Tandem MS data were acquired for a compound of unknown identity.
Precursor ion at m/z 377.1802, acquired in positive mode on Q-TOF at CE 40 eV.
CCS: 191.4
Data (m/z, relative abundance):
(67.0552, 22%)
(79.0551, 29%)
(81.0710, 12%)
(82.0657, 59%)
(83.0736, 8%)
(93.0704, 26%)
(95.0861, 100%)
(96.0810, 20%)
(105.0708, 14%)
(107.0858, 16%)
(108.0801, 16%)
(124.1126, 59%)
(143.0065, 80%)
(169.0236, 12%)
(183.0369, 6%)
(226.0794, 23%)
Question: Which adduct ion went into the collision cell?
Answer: [M+H-H2O]+
Question: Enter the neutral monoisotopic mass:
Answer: 394.1823
Question: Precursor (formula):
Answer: C21H27ClFN2O+
Question: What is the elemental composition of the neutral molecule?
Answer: C21H28ClFN2O2
Question: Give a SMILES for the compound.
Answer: O=C(NCC1(c2cccc(Cl)c2F)CCCC1)N1CCC(O)(C2CC2)CC1
